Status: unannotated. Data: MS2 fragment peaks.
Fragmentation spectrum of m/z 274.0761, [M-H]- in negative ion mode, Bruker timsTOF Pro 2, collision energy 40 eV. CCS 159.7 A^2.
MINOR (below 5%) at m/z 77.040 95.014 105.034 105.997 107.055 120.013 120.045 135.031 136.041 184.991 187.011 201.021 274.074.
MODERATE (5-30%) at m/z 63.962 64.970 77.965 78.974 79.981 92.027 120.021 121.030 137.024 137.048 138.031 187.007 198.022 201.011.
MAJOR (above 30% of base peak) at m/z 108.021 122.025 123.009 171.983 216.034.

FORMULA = C11H17NO5S
NAME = N-(3-hydroxypropyl)-2,5-dimethoxybenzene-1-sulfonamide
SMILES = COc1ccc(OC)c(S(=O)(=O)NCCCO)c1
